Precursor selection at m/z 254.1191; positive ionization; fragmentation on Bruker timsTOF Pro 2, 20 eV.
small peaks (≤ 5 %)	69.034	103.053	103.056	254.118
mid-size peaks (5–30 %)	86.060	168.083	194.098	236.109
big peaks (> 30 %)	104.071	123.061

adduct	[M+H]+
formula	C13H16FNO3
smiles	CC(CC(=O)O)NC(=O)C(C)c1cccc(F)c1
name	3-[2-(3-fluorophenyl)propanamido]butanoic acid
